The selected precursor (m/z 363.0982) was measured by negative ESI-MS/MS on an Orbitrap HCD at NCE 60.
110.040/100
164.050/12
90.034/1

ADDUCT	[M-H]-
NEUTRAL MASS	364.1057
FORMULA	C18H18F2N2O2S
SMILES	O=C(CCSCCC(=O)Nc1cccc(F)c1)Nc1cccc(F)c1
